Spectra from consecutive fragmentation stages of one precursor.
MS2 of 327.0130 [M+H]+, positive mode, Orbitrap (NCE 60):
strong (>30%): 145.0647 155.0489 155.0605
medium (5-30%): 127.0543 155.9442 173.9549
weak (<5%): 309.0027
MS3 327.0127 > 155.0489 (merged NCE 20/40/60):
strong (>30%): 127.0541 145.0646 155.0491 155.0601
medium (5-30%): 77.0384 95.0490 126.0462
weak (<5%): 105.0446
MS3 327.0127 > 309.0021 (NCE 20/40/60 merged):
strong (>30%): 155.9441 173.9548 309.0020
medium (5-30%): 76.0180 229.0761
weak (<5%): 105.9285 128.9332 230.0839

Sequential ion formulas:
C16H12BrN2O+ -(C5H5BrN2)-> C11H7O+
C16H12BrN2O+ -(H2O)-> C16H10BrN2+
- Molecular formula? C16H11BrN2O
- Annotated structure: O=C(Nc1ccc(Br)cn1)c1ccc2ccccc2c1
